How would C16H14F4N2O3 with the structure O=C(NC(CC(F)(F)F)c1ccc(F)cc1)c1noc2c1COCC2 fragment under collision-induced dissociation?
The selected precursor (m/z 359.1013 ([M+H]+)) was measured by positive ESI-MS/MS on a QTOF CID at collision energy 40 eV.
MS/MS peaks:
127.036: 1.00
191.048: 0.42
152.035: 0.16
96.045: 0.05
CCS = 175.7
